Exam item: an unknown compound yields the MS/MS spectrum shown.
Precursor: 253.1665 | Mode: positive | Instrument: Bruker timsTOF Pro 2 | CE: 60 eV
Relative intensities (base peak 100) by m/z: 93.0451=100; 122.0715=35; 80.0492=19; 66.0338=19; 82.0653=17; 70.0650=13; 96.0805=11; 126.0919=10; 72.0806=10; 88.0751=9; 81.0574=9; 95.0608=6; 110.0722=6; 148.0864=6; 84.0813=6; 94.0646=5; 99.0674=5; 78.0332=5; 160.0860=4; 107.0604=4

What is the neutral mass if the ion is [M+H]+? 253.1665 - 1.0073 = 252.1592 Da.
10 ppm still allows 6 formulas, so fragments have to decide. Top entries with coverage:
C9H21FN4O3 -2.2 ppm, 17%
C12H20N4O2 +2.4 ppm, 99%
C10H25N2O3P -4.2 ppm, 32%
C11H25ClN2O2 -4.9 ppm, 18%
C7H21ClN8 +5.8 ppm, 12%
The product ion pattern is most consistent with C12H20N4O2 (mass error +2.4 ppm, RDBE 5).
Fragment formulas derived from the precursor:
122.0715 C6H8N3+, loss of C6H13NO2
96.0805 C6H10N+, loss of C6H11N3O2
93.0451 C5H5N2+, loss of C7H16N2O2
82.0653 C5H8N+, loss of C7H13N3O2
80.0492 C5H6N+, loss of C7H15N3O2
70.0650 C4H8N+, loss of C8H13N3O2
66.0338 C4H4N+, loss of C8H17N3O2
Annotation: Cc1ccnc(NCC2(CO)COCCN2C)n1, C12H20N4O2
